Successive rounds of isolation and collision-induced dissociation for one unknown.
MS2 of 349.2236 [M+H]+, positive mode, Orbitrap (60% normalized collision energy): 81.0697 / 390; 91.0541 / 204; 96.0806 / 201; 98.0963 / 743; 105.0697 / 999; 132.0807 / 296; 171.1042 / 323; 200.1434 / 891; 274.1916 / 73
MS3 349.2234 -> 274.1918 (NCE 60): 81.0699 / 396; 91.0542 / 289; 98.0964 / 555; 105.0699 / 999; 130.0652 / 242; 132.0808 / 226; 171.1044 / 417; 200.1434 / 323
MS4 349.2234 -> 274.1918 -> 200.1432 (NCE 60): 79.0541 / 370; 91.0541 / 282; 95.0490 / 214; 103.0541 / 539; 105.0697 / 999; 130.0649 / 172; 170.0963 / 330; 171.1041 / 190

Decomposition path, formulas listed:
C18H29N4O3+ -(C2H5NO2)-> C16H24N3O+ -(C2H6N2O)-> C14H18N+
formula: C18H28N4O3
smiles: CNC(=O)NCC(=O)NCC1CCN(CC(O)c2ccccc2)CC1
